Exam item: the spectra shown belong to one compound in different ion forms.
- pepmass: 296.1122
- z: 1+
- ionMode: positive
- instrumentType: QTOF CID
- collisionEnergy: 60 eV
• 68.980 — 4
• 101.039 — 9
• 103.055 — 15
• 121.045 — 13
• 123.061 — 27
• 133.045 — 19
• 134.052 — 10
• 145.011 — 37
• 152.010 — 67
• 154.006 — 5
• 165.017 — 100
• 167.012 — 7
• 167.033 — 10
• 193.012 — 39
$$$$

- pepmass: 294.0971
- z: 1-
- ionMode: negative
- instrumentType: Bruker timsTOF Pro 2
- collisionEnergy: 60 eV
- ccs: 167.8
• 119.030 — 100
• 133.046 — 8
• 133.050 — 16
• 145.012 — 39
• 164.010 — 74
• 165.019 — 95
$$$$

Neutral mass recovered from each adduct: 295.1049 from 296.1122 as [M+H]+, 295.1044 from 294.0971 as [M-H]-.
formula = C15H18FNO2S
fragments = from the [M+H]+ precursor, 193.012 C10H6FOS+; 167.033 C9H8FS+; 165.017 C9H6FS+; 152.010 C8H5FS+
smiles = Cc1c(C(=O)NC(C)(C)CCO)sc2cccc(F)c12
